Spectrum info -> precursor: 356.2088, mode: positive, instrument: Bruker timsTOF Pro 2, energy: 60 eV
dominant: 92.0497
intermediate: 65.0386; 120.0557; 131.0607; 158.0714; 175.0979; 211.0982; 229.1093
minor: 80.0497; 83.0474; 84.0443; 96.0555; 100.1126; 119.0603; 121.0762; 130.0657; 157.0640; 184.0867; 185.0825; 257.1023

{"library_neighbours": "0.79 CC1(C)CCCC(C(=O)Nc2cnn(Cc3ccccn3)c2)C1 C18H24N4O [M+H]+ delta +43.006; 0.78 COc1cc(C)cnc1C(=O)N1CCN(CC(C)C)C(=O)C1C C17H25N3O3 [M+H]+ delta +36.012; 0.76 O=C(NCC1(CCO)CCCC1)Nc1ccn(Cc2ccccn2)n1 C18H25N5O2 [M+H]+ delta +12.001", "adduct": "[M+H]+", "formula": "C19H25N5O2", "fragments": "229.1093 C12H13N4O+, 211.0982 C12H11N4+, 175.0979 C9H11N4+, 158.0714 C9H8N3+, 120.0557 C6H6N3+, 92.0497 C6H6N+, 65.0386 C5H5+", "smiles": "CCC(CC)N1CC(C(=O)Nc2cnn(Cc3ccccn3)c2)CC1=O", "name": "5-oxo-1-(pentan-3-yl)-N-{1-[(pyridin-2-yl)methyl]-1H-pyrazol-4-yl}pyrrolidine-3-carboxamide"}
